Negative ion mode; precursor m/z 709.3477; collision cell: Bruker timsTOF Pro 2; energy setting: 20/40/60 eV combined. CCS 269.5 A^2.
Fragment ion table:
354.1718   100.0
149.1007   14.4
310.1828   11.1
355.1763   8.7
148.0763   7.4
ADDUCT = [2M-H]-
FORMULA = C21H25NO4
PRECURSOR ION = C42H49N2O8-
FRAGMENTS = 354.1718 C21H24NO4-; 310.1828 C20H24NO2-; 148.0763 C9H10NO-
SMILES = Cc1ccc(C2CCCCCN2C(=O)CCc2ccc(C(=O)O)cc2)o1
